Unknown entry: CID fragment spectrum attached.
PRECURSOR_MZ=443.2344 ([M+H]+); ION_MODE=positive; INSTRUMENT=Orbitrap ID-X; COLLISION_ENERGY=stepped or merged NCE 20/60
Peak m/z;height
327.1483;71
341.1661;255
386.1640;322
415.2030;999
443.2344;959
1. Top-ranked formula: C28H30N2O3
2. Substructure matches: ester; aniline nitrogen; benzene ring
3. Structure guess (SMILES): CCN=c1cc2oc3cc(NCC)c(C)cc3c(-c3ccccc3C(=O)OCC)c-2cc1C
4. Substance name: RHODAMINE 6G
